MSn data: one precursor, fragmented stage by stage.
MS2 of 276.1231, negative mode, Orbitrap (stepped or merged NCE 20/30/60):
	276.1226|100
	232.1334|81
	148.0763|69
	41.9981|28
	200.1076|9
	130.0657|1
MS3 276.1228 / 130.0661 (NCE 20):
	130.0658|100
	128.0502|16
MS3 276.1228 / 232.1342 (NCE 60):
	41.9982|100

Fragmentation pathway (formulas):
C15H18NO4-, minus C6H10O4 gives C9H8N-
C15H18NO4-, minus CO2 gives C14H18NO2-
ADDUCT: [M-H]-
FORMULA: C15H19NO4
SMILES: CCc1ccccc1C(=O)N1CCC(OC)(C(=O)O)C1
